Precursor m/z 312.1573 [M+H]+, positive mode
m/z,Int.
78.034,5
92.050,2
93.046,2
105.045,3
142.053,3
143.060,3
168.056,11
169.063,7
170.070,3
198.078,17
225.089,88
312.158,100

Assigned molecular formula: C15H17N7O
Main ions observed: 225.089 C11H9N6+, 198.078 C10H8N5+, 78.034 C5H4N+
Give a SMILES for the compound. CC(C)NC(=O)CNc1ccc2nnc(-c3ccccn3)n2n1
Which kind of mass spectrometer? Bruker timsTOF Pro 2
CE: stepped 20/40/60 eV
Collision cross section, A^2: 171.1
